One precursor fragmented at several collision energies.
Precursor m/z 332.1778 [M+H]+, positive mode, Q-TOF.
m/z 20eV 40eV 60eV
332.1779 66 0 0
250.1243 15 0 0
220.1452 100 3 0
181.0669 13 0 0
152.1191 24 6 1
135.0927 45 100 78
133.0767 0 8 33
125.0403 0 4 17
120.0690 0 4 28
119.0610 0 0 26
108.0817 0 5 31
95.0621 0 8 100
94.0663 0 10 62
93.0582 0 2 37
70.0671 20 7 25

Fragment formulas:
250.1243 C14H17FNO2+, 181.0669 C10H10FO2+, 125.0403 C7H6FO+, 70.0671 C4H8N+
Molecular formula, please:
C18H22FN3O2
Elucidated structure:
Cn1cc(C2CCCN2C(=O)CCCOc2cccc(F)c2)cn1
